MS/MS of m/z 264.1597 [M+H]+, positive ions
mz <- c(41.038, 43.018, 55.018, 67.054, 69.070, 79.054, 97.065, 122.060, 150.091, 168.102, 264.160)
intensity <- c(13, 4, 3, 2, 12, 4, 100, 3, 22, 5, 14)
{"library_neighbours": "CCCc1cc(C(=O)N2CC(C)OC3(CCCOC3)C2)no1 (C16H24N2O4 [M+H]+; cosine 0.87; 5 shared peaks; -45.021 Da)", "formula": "C15H21NO3", "precursor_ion": "C15H22NO3+", "smiles": "COc1cc(CCO)ccc1NC(=O)C1CC1(C)C", "instrument": "Orbitrap ID-X", "collision_energy": "stepped or merged NCE 15/20/60"}
